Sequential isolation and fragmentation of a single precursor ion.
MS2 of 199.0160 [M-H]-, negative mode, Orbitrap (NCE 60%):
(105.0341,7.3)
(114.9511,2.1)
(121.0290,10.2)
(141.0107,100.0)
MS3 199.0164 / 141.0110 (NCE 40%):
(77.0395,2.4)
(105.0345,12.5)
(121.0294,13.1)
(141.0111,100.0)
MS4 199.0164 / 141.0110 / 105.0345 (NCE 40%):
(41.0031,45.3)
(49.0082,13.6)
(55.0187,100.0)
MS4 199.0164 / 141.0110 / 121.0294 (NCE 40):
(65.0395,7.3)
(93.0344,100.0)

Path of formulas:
C9H8ClO3-, minus C2H2O2 gives C7H6ClO-, minus ClH gives C7H5O-
Which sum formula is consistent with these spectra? C9H9ClO3
What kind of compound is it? Benzenoids > Benzene and substituted derivatives > Phenoxyacetic acid derivatives
Candidate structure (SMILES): Cc1cc(Cl)ccc1OCC(=O)O
Known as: MCPA
